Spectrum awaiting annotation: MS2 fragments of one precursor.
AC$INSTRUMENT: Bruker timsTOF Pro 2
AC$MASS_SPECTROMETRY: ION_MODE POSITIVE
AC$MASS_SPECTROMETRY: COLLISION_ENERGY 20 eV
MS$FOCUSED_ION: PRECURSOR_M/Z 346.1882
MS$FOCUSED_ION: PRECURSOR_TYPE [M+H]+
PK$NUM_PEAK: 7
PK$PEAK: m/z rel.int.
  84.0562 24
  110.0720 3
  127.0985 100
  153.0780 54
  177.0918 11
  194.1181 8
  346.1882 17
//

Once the [M+H]+ adduct is accounted for, M = 346.1882 - 1.0073 = 345.1809 Da.
A 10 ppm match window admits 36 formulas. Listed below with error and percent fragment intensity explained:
C14H24FN5O4 -0.9 ppm, 100%
C15H28N3O4P -2.4 ppm, 100%
C17H23N5O3 +2.4 ppm, 100%
Coverage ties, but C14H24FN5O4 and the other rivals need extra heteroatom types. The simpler C17H23N5O3 is right (+2.4 ppm; RDBE 9).
Interpreting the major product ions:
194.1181 C11H16NO2+, loss of C6H8N4O
177.0918 C11H13O2+, loss of C6H11N5O
153.0780 C6H9N4O+, loss of C11H15NO2
127.0985 C5H11N4+, loss of C12H13NO3
84.0562 C3H6N3+, loss of C14H18N2O3
Suggested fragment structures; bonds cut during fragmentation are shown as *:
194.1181 *NCC(C)(C)c1ccc2c(c1)OCO2
177.0918 *CC(C)(C)c1ccc2c(c1)OCO2
153.0780 *C(=O)NC(C)c1nncn1C
127.0985 *NC(C)c1nncn1C
Confirmed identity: 3-[2-(1,3-dioxaindan-5-yl)-2-methylpropyl]-1-[1-(4-methyl-4H-1,2,4-triazol-3-yl)ethyl]urea, C17H23N5O3, CC(NC(=O)NCC(C)(C)c1ccc2c(c1)OCO2)c1nncn1C
Stereo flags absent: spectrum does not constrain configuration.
